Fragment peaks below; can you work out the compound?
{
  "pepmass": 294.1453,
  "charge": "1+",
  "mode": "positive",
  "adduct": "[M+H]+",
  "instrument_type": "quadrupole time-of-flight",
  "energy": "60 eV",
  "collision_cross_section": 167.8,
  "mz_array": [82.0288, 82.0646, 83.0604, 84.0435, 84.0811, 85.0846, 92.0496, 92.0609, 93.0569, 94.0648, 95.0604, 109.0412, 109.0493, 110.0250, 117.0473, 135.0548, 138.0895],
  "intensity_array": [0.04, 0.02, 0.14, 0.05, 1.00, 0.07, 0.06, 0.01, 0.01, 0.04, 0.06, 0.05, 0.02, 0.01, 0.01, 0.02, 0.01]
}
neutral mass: 293.1376
diagnostic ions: 84.0811 = tetrahydropyridinium (piperidine type)
formula: C14H19N3O4
rdbe: 7
groups: carboxylic acid; amide; piperidine
smiles: O=C(O)C1CCCCN1C(=O)CCc1nc(C2CC2)no1
